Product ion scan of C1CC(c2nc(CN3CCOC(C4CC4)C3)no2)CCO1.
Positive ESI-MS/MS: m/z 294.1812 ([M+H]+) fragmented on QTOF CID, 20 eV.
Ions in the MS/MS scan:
ion at 140.108, 100 C8H14NO+
ion at 294.182, 32 C15H24N3O3+
ion at 182.130, 20 C9H16N3O+
ion at 210.125, 5 C10H16N3O2+
ion at 165.104, 5 C9H13N2O+
ion at 113.072, 4 C5H9N2O+
